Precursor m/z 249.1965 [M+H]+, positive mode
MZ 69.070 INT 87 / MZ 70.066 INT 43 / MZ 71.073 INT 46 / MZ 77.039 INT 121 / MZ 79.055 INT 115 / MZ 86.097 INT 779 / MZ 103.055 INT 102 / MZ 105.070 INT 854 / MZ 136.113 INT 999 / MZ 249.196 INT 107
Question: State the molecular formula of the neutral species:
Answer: C15H24N2O
Question: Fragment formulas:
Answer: 136.113 C9H14N+, 105.070 C8H9+, 103.055 C8H7+, 86.097 C5H12N+, 79.055 C6H7+, 77.039 C6H5+, 71.073 C4H9N+, 69.070 C5H9+
Question: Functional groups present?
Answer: amide; primary amine; benzene ring
Question: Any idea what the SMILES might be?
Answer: CN(CCc1ccccc1)C(=O)C(N)C(C)(C)C
Question: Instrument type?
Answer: Bruker timsTOF Pro 2
Question: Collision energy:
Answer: stepped 20/40/60 eV
Question: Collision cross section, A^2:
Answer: 155.4
